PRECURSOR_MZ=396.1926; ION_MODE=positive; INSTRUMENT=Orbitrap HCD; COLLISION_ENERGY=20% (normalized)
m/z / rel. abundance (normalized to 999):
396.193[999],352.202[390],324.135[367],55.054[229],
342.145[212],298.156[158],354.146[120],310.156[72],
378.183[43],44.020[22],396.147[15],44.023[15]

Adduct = [M+H]+
Neutral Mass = 395.1845
Candidate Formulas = C10H28F2N7O5P (-1.1 ppm), C22H25N3O4 (+2.1 ppm), C20H27F2N3OS (+2.6 ppm), C18H29F3NO3P (+4.1 ppm), C22H25F4NO (-4.8 ppm); 40 CHNOPSFCl formulas within 5 ppm
Formula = C22H25N3O4
Smiles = O=C1Nc2nc(-c3c(O)cccc3OCC3CC3)cc(C3CCCNC3)c2CO1
